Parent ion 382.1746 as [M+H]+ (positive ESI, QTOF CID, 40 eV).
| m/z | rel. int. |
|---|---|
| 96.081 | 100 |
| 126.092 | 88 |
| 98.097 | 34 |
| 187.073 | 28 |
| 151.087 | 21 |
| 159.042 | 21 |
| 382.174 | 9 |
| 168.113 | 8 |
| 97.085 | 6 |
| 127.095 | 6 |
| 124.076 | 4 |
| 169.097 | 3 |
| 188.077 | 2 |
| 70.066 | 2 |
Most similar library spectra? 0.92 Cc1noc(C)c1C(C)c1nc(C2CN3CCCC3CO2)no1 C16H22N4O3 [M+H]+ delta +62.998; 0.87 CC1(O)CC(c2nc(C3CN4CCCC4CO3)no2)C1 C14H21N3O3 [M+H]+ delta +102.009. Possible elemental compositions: C19H22F3N3O2 (+2.4 ppm), C13H24F5N3O4 (-3.6 ppm), C14H29ClN5O3P (-6.1 ppm), C14H25F2N5O3S (+7.1 ppm), C20H28ClNO4 (-8.8 ppm); 80 CHNOPSFCl formulas within 10 ppm. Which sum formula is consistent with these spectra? C19H22F3N3O2. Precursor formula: C19H23F3N3O2+. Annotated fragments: 187.073 C10H10F3+, 168.113 C8H14N3O+, 151.087 C8H11N2O+, 126.092 C7H12NO+, 124.076 C7H10NO+, 98.097 C6H12N+, 96.081 C6H10N+. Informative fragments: 70.066 = pyrrolinium (proline/pyrrolidine immonium). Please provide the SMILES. CC(C)(c1ccc(C(F)(F)F)cc1)c1nc(C2CN3CCCC3CO2)no1.
